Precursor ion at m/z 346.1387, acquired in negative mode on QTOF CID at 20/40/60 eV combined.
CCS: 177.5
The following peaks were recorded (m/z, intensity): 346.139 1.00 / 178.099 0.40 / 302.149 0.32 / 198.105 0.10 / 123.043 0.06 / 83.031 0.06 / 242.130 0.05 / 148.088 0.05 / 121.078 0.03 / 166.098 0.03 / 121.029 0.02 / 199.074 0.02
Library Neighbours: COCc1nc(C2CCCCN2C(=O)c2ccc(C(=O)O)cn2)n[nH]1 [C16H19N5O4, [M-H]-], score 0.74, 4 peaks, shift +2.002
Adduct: [M-H]-
Neutral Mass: 347.1457
Formula: C15H20F3N3O3
Smiles: CC(C)Cn1cc(C(=O)N2CC(C(=O)O)CC(C(F)(F)F)C2)cn1
